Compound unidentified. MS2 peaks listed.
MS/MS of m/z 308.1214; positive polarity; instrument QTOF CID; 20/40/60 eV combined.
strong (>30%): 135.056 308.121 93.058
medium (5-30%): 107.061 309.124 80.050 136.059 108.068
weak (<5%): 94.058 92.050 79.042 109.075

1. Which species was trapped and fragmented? [M+H]+
2. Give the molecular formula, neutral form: C15H15F2N3O2
3. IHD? 9
4. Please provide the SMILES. O=C(NCCOc1ccc(F)c(F)c1)NCc1ccncc1
5. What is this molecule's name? 3-[2-(3,4-difluorophenoxy)ethyl]-1-[(pyridin-4-yl)methyl]urea
